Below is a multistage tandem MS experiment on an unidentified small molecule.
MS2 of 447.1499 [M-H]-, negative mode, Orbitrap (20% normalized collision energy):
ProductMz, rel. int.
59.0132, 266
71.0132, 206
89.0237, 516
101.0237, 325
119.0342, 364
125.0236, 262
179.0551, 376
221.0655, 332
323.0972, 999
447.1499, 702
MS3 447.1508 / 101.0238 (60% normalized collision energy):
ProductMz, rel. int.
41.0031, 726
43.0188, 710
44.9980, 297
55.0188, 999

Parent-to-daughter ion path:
C19H27O12-, minus C15H22O9 gives C4H5O3-
What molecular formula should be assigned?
C19H28O12
SMILES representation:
Cc1cc(O)cc(OC2OC(COC3OC(CO)C(O)C(O)C3O)C(O)C(O)C2O)c1
Chemical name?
Orcinol gentiobioside
Taxa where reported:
Curculigo orchioides, Curculigo breviscapa
